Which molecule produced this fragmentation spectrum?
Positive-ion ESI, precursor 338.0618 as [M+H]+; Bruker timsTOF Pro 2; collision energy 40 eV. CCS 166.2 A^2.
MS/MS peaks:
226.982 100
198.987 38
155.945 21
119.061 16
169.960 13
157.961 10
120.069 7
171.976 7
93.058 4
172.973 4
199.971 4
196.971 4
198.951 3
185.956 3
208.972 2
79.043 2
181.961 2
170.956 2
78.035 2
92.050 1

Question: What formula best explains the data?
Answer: C13H16BrN5O
Question: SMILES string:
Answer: CN(C)c1ncc(Br)cc1C(=O)N(C)c1cnn(C)c1
